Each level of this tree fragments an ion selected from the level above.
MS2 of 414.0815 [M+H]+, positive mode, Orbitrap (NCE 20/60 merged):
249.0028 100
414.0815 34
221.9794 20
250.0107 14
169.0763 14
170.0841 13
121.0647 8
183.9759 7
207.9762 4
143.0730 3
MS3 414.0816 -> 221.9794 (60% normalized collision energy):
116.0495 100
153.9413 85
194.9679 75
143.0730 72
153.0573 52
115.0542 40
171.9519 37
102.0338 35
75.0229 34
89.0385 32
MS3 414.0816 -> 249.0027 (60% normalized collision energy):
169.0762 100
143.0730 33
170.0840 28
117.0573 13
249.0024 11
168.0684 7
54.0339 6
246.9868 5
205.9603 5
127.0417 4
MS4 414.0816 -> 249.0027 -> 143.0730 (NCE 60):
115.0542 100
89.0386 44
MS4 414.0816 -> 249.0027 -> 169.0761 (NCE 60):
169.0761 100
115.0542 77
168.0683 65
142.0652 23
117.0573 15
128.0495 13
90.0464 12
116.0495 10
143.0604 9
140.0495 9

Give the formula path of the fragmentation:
C20H21BrN3O2+ -(C11H14NO2)-> C9H7BrN2+
C20H21BrN3O2+ -(C9H11NO2)-> C11H10BrN2+ -(CHBrN)-> C10H9N+
C20H21BrN3O2+ -(C9H11NO2)-> C11H10BrN2+ -(BrH)-> C11H9N2+
FORMULA	C20H20BrN3O2
SMILES	O=C(NCCc1ccc(O)cc1)C1CCC2=Nc3ccc(Br)cc3CN21
NAME	(Rac)-NMDAR antagonist 1
